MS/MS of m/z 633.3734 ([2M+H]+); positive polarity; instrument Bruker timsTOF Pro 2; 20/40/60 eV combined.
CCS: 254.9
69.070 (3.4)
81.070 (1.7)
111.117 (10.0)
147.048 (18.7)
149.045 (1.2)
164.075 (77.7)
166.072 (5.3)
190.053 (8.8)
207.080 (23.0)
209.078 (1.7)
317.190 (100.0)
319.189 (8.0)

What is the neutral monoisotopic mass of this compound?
316.1821
Formula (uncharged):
C15H28N2O3S
Which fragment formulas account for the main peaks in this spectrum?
164.075 C6H14NO2S+, 147.048 C6H11O2S+, 111.117 C8H15+
Rings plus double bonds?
3
Best-matching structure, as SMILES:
CC(C)(NC(=O)NCC1CCS(=O)(=O)CC1)C1CCCC1
